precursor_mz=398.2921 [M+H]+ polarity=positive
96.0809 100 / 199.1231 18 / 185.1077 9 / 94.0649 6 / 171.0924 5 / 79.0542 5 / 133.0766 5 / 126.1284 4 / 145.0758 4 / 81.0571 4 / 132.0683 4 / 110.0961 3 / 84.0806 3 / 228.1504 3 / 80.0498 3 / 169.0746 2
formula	C23H35N5O
smiles	C(c1nc2ccccc2[nH]1)C1CCN(CC(=O)NC2CCN(C(C)C)CC2)CC1
instrument	Bruker timsTOF Pro 2
collision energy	60 eV
ccs	206.5
